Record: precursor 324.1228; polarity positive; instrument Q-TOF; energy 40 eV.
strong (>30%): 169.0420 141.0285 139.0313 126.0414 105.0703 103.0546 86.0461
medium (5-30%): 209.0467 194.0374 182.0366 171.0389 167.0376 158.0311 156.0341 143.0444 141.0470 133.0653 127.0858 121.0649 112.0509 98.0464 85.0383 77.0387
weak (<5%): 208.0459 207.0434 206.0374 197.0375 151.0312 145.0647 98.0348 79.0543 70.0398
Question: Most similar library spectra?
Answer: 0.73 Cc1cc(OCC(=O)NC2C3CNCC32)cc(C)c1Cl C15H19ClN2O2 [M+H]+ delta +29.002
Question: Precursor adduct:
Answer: [M+H]+
Question: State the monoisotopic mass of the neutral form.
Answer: 323.1149
Question: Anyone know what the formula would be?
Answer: C14H18ClN5O2
Question: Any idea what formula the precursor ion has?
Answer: C14H19ClN5O2+
Question: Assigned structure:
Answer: CCCn1nnc(NC(=O)COc2cc(C)c(Cl)c(C)c2)n1
